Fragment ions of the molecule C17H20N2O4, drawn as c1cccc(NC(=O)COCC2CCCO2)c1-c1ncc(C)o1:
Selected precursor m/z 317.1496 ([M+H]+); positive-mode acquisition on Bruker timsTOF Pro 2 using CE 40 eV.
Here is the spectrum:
- 67.0551 (17) C5H7+
- 85.0656 (61) C5H9O+
- 117.0577 (87) C8H7N+
- 130.0656 (12) C9H8N+
- 132.0784 (28) C6H12O3+
- 142.0657 (9) C10H8N+
- 144.0686 (19) C9H8N2+
- 145.0754 (11) C9H9N2+
- 157.0767 (12) C10H9N2+
- 159.0921 (21) C10H11N2+
- 169.0768 (9) C11H9N2+
- 170.0606 (11) C11H8NO+
- 175.0869 (27) C10H11N2O+
- 185.0719 (9) C11H9N2O+
- 187.0872 (100) C11H11N2O+
- 215.0819 (12) C12H11N2O2+
Collision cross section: 172.7
